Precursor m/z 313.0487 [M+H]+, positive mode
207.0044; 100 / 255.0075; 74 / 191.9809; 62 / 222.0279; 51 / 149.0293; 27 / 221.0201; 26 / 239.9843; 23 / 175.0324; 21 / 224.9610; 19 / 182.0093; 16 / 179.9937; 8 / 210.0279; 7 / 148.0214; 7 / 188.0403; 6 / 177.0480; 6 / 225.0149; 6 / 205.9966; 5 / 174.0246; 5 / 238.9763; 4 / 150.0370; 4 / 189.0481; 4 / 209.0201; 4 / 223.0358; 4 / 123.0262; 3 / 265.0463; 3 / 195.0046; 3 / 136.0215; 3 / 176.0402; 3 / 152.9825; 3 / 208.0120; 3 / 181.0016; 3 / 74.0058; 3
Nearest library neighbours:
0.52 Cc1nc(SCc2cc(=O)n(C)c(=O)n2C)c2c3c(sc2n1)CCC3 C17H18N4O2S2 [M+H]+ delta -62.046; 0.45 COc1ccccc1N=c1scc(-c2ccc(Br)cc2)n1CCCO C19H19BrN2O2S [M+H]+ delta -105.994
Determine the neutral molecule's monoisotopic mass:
312.0425
MolecularFormula:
C13H16N2OS3
Determine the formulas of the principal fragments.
255.0075 C10H11N2S3+, 222.0279 C10H10N2S2+, 221.0201 C10H9N2S2+, 207.0044 C9H7N2S2+, 191.9809 C8H4N2S2+
Structure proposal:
CSc1nc(SC)c2c3c(sc2n1)COC(C)(C)C3
Instrument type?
Orbitrap ID-X
CE:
NCE 60%
